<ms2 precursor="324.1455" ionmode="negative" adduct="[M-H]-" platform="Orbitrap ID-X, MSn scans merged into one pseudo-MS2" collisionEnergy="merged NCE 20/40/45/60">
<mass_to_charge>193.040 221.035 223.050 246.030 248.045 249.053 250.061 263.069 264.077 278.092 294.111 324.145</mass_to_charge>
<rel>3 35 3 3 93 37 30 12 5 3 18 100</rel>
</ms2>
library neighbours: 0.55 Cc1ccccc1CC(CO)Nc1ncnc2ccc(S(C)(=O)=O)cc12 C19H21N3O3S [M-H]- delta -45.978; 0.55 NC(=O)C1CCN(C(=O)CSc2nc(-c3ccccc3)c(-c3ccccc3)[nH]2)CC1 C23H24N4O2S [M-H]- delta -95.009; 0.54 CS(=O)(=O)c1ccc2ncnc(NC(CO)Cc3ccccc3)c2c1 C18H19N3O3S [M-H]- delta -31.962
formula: C17H19N5O2
smiles: NCCNc1ccc(NCCN)c2c1C(=O)c1ccncc1C2=O
name: Pixantrone
